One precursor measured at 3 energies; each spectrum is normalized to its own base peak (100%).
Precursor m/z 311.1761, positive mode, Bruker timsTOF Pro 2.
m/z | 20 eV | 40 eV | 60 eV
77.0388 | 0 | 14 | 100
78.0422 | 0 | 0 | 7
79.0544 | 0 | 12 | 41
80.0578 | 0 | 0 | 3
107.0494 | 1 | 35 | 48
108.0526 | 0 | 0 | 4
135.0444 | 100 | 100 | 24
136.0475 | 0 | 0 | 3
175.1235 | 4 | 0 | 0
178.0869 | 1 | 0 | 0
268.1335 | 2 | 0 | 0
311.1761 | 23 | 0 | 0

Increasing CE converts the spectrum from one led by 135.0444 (C8H7O2+) to one led by 77.0388 (C6H5+).
Adduct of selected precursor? [M+H]+. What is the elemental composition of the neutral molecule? C19H22N2O2. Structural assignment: Cc1cccc(N2CCN(C(=O)c3ccc(C)c(O)c3)CC2)c1.
